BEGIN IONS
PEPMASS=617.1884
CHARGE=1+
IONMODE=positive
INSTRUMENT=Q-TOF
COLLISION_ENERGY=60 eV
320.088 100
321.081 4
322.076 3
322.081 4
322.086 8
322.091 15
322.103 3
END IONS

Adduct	[2M+Na]+
Formula	C12H16ClN5O2
Precursor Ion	C24H32Cl2N10NaO4+
